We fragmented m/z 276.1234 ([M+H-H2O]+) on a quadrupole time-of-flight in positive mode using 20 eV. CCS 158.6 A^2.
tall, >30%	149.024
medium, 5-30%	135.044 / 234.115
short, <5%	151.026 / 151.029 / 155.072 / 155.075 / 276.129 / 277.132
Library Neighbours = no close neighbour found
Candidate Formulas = C15H19NO5 (+1.2 ppm), C16H23NS2 (-1.7 ppm), C19H19NS (+9.8 ppm); 22 CHNOPSFCl formulas within 10 ppm
Formula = C15H19NO5
Precursor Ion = C15H18NO4+
Smiles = CC(C)CN(CCC(=O)O)C(=O)c1cccc2c1OCO2
Name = 3-[1-(1,3-dioxaindan-4-yl)-N-(2-methylpropyl)formamido]propanoic acid
